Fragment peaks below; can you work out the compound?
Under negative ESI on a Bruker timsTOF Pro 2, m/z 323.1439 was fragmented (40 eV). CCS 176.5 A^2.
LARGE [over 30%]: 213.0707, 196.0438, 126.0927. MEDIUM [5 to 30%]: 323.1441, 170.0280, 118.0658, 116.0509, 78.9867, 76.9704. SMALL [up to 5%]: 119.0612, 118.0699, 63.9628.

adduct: [M-H]-
neutral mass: 324.1508
fragments: 213.0707 C9H13N2O2S-; 196.0438 C9H10NO2S-; 126.0927 C7H12NO-
formula: C16H24N2O3S
smiles: O=C(CC(C)C1CC1)NC(C)c1ccccc1NS(C)(=O)=O
name: 3-cyclopropyl-N-[1-(2-methanesulfonamidophenyl)ethyl]butanamide
